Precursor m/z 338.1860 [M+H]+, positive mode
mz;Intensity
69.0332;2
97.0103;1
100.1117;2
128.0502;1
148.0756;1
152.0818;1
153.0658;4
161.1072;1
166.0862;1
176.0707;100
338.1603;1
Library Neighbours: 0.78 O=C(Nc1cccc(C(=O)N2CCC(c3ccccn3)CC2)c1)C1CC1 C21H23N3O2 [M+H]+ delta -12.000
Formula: C20H23N3O2
Fragments: 176.0707 C10H10NO2+
Rdbe: 11
Smiles: CC(=O)Nc1cc(C(=O)N2CCN(c3ccccc3)CC2)ccc1C
Instrument: Orbitrap ID-X
Collision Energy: NCE 30
